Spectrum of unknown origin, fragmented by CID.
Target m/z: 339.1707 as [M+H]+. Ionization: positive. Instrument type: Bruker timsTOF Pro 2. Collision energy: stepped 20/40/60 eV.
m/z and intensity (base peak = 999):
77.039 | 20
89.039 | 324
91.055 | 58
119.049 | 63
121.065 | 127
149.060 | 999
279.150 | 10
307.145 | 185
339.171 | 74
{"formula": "C20H22N2O3", "groups": "amide; lactam; methoxy; benzene ring", "smiles": "COCc1cccc(C(=O)N(C)C2CCN(c3ccccc3)C2=O)c1"}
